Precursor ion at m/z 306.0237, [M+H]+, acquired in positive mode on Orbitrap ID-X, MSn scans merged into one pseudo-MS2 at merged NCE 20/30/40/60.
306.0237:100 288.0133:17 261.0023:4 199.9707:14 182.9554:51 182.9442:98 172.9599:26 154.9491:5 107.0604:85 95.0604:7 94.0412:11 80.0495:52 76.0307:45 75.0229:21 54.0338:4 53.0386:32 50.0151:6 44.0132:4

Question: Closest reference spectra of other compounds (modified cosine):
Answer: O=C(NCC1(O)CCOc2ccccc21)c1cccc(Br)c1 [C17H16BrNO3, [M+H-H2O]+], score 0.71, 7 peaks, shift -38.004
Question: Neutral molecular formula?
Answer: C13H12BrN3O
Question: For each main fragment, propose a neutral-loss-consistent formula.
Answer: 182.9442 C7H4BrO+; 107.0604 C6H7N2+; 80.0495 C5H6N+; 76.0307 C6H4+; 75.0229 C6H3+
Question: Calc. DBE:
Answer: 9
Question: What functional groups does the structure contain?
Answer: amide; benzene ring; imidazole; aryl bromide
Question: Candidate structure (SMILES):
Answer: O=C(c1ccc(Br)cc1)N1CCc2nc[nH]c2C1
